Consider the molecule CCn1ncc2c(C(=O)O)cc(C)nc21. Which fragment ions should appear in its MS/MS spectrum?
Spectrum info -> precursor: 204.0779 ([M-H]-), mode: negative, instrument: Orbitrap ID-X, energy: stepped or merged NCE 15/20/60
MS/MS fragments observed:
+++ (> 30 %): m/z 160.0876
++ (5–30 %): m/z 116.0252,131.0487,204.0774
+ (≤ 5 %): m/z 118.0534
